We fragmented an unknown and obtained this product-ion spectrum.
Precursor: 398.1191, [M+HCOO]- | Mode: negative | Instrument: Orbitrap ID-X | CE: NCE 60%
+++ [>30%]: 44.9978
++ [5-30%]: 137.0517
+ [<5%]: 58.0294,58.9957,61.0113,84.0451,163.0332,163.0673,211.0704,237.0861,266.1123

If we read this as [M+HCOO]-, the neutral should be 398.1191 - 44.9982 = 353.1209 Da.
Of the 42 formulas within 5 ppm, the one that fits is C16H20FN3O3S (-0.1 ppm, RDBE 8).
MS2 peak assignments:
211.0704 C10H12FN2S-, loss of C7H9NO5
137.0517 C7H6FN2-, loss of C10H15NO5S
44.9978 CHO2-, loss of C16H20FN3O3S
Identity: Sutezolid, C16H20FN3O3S, structure CC(=O)NCC1CN(c2ccc(N3CCSCC3)c(F)c2)C(=O)O1.
Which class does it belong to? Thiomorpholines
